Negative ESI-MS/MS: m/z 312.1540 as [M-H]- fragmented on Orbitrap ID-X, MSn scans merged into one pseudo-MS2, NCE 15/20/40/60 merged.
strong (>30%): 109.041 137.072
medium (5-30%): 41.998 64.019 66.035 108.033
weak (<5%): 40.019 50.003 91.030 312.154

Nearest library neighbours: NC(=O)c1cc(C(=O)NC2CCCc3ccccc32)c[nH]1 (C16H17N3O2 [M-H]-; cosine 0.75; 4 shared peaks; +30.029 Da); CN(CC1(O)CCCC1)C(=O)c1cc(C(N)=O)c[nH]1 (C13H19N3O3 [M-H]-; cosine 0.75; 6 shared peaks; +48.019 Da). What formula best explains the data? C15H21F2N3O2. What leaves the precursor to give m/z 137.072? C8H11F2NO. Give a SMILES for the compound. CCOc1cccc(NC(=O)NC2(C)CCC(F)(F)CC2)n1.
